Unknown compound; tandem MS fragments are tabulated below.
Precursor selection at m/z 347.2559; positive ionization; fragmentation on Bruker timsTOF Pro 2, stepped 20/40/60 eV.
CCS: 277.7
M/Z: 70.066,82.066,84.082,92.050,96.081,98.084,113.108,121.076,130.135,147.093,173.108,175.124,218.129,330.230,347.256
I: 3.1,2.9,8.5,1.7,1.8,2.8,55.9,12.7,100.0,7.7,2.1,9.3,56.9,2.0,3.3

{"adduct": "[M+H]+", "precursor_ion": "C18H31N6O+", "formula": "C18H30N6O", "smiles": "Cc1ccc(N2CCC(NC(=O)N3CCN(C)CC3CN)CC2)nc1"}
